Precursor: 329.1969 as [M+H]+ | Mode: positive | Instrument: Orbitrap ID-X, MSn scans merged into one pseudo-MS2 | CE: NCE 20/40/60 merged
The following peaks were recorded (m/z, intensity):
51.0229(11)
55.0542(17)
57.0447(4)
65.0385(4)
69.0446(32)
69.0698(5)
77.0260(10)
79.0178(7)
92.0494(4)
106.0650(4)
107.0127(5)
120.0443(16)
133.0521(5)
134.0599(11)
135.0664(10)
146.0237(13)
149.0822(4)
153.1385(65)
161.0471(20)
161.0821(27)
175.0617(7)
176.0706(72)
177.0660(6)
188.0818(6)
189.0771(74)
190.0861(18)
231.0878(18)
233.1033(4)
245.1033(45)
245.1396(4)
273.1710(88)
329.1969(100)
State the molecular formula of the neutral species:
C18H24N4O2
Top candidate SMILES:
n1(C)c(-c2ccc3c(c2)OCCO3)nnc1N1CCC(C)C(C)C1
